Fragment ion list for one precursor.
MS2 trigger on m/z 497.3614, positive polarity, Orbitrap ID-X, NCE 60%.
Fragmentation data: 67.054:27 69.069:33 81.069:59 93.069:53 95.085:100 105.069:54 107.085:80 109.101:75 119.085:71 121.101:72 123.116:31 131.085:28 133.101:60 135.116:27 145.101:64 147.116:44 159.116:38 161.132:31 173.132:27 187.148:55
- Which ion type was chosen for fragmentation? [M+H-H2O]+
- Top-ranked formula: C32H50O5
- Annotation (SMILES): CC(=O)OC1CCC2(C)C(CCC3(C)C2C(O)C=C2C4C(C)C(C)CCC4(C)CCC23C)C1(C)C(=O)O
- Proposed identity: 3-O-acetyl-11-hydroxy-beta-boswellic acid
- Natural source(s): Boswellia sacra
